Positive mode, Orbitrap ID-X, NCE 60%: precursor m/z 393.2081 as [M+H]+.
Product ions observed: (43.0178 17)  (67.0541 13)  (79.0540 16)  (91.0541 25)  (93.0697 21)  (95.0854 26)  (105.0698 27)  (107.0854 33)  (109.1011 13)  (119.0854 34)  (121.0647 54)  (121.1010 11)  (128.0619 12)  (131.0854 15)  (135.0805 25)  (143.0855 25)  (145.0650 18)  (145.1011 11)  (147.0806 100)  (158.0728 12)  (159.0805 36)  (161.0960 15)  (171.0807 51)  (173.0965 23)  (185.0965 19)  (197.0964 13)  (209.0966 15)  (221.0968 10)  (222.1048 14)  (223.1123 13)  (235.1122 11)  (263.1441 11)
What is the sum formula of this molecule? C22H29FO5. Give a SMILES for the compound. CC1CC2C3CCC4=CC(=O)C=CC4(C)C3(F)C(O)CC2(C)C1(O)C(=O)CO.
